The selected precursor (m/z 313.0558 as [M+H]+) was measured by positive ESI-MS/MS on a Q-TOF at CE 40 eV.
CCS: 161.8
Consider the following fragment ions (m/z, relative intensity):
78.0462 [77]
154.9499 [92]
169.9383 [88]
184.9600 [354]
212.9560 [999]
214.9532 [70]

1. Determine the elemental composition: C13H17BrN2O2
2. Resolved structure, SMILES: COc1ccc(Br)c(C(=O)N2CCC(CN)C2)c1
3. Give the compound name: 1-[1-(2-bromo-5-methoxybenzoyl)pyrrolidin-3-yl]methanamine
